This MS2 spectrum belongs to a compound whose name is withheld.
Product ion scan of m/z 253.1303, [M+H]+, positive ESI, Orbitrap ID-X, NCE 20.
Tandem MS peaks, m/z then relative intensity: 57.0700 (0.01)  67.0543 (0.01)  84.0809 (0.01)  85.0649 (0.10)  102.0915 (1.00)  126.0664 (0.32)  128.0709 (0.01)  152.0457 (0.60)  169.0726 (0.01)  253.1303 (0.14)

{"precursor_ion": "C11H17N4O3+", "formula": "C11H16N4O3", "rdbe": "6", "name": "1-(6-methoxypyrimidin-4-yl)-3-[(oxolan-2-yl)methyl]urea", "smiles": "COc1cc(NC(=O)NCC2CCCO2)ncn1"}
